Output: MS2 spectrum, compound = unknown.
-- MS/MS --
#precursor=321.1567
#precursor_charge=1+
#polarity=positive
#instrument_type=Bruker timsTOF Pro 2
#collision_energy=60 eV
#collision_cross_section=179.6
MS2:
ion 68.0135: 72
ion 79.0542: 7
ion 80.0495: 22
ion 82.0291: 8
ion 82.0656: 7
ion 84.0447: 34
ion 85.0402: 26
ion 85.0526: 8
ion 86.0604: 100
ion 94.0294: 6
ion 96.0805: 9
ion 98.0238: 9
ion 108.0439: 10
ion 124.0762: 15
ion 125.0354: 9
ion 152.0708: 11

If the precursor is [M+H]+, then M = 321.1567 - 1.0073 = 320.1494 Da.
Against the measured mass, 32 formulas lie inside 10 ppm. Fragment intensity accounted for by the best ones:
C12H21FN4O5 -0.5 ppm, 100%
C15H20N4O4 +3.0 ppm, 100%
C20H20N2O2 -9.5 ppm, 100%
Fragment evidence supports C15H20N4O4 and C20H20N2O2 equally; accepted formula C15H20N4O4 at +3.0 ppm with RDBE 8.
Assigned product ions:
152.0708 C8H10NO2+, loss of C7H11N3O2
124.0762 C7H10NO+, loss of C8H11N3O3
86.0604 C4H8NO+, loss of C11H13N3O3
85.0402 C3H5N2O+, loss of C12H16N2O3
84.0447 C4H6NO+, loss of C11H15N3O3
80.0495 C5H6N+, loss of C10H15N3O4
68.0135 C3H2NO+, loss of C12H19N3O3
Which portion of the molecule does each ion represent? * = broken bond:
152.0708 *C(=O)c1cc(C(C)CC)no1
124.0762 *c1cc(C(C)CC)no1
86.0604 *C1COCCN1*
85.0402 *c1nnc(C)o1
Assigned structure C(=O)(c1cc(C(C)CC)no1)N1CCOCC1c1nnc(C)o1; molecular formula C15H20N4O4.
